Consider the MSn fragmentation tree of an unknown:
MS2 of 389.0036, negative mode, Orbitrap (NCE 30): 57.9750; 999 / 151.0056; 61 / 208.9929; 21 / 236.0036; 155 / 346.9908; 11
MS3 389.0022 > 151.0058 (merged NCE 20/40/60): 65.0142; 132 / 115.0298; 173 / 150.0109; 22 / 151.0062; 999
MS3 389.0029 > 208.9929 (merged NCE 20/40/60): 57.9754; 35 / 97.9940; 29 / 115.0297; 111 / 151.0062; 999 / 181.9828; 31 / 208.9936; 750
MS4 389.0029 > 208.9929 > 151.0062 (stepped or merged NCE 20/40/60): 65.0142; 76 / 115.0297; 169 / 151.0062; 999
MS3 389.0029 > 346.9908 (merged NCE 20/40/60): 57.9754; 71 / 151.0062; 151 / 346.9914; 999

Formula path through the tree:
C17H11Cl2N4OS- -(C10H7ClN2OS)-> C7H4ClN2-
C17H11Cl2N4OS- -(C2H2O)-> C15H9Cl2N4S-
What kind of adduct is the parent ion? [M-H]-. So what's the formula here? C17H12Cl2N4OS. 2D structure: O=C1CN2NC(=S)N(c3ccc(Cl)cc3)C2=CN1c1ccc(Cl)cc1.
